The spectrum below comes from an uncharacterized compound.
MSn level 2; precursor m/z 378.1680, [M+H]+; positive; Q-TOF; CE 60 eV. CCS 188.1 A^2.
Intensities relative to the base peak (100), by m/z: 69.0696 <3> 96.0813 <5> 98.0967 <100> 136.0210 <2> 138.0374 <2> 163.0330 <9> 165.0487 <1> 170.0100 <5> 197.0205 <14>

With [M+H]+ as the ion type, we get M = 378.1680 - 1.0073 = 377.1607.
Accurate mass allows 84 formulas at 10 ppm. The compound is C19H27N3OS2 (+3.1 ppm, 8 rings plus double bonds).
Fragment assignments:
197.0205 C8H9N2S2+, loss of C11H19NO
163.0330 C8H7N2S+, loss of C11H21NOS
98.0967 C6H12N+, loss of C13H16N2OS2
96.0813 C6H10N+, loss of C13H18N2OS2
Fragment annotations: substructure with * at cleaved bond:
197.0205 *Sc1ncnc2sc(C)c(C)c12
163.0330 *c1ncnc2sc(C)c(C)c12
98.0967 *CC1CCN(*)CC1
96.0813 *CC1CCN(*)CC1
Structure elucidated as Cc1sc2ncnc(SCC3CCN(C(=O)C(C)(C)C)CC3)c2c1C; its formula is C19H27N3OS2.
Isomeric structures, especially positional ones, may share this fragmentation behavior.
